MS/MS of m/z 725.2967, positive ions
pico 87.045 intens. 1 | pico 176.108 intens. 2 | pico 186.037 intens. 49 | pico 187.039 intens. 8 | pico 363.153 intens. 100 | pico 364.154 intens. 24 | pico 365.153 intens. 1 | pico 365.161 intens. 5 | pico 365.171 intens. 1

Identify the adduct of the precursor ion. [2M+H]+. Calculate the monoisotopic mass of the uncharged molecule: 362.1442. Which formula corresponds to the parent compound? C19H20F2N2O3. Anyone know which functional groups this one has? amide, methoxy, benzene ring, pyridine. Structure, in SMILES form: COc1ccc(C)c2c1N(C(=O)c1ccc(OCC(F)F)nc1)CCC2. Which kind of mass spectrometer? Bruker timsTOF Pro 2. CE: 20/40/60 eV combined. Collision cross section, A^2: 261.0.
